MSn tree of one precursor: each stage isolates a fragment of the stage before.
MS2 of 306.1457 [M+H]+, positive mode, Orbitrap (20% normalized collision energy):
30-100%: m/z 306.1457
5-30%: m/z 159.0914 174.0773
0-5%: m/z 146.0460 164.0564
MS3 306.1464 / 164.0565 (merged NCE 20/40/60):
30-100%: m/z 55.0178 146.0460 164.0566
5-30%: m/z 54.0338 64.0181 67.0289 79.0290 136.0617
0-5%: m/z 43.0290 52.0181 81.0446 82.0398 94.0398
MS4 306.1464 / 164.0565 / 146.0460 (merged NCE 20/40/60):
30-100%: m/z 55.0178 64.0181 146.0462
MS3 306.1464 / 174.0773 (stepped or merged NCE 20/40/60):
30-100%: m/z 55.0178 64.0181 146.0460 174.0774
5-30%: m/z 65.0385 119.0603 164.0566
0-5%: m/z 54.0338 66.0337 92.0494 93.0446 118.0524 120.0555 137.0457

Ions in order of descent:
C16H16N7+, minus C8H8N2 gives C8H8N5+
Question: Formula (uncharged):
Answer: C16H15N7
Question: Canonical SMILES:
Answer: Cc1nc2ccccc2n1C1CN(c2ccc3nncn3n2)C1
